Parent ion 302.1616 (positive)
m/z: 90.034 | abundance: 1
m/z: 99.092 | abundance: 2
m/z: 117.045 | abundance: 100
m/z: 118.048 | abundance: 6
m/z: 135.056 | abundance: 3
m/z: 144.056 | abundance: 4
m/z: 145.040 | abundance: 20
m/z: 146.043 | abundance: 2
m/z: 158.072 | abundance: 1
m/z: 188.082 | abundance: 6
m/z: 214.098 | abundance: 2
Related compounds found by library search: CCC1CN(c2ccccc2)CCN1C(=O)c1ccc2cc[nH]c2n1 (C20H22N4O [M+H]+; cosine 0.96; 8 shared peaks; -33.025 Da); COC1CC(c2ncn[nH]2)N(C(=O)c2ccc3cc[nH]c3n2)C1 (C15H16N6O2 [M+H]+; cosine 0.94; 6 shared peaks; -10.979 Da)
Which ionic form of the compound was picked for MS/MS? [M+H]+
What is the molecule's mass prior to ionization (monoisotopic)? 301.1539
Which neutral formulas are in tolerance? C15H19N5O2 (+1.5 ppm), C9H21F2N5O4 (-6.1 ppm), C12H23N5O2S (-9.7 ppm); 23 CHNOPSFCl formulas within 10 ppm
Which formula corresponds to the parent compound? C15H19N5O2
If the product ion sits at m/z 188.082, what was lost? C5H10N2O
Structure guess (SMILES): CNC(=O)CN1CCN(C(=O)c2ccc3cc[nH]c3n2)CC1
Instrument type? Bruker timsTOF Pro 2
Collision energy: 40 eV
CCS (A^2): 166.3
